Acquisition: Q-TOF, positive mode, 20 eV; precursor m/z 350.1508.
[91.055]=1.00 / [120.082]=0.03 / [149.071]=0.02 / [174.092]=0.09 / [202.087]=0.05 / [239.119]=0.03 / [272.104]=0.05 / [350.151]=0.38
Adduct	[M+H]+
Candidate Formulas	C14H25Cl2N5O (-0.3 ppm), C20H19N3O3 (+2.5 ppm), C19H24ClNO3 (-2.7 ppm), C12H20F5N3O3 (+3.0 ppm), C11H24N7O2PS (-4.2 ppm); 65 CHNOPSFCl formulas within 10 ppm
Formula	C20H19N3O3
Diagnostic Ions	91.055 = benzyl/tropylium
Groups	lactam, methoxy, benzene ring
Smiles	COc1cccc(-c2noc(C3CC(=O)N(Cc4ccccc4)C3)n2)c1
Name	1-benzyl-4-[3-(3-methoxyphenyl)-1,2,4-oxadiazol-5-yl]pyrrolidin-2-one
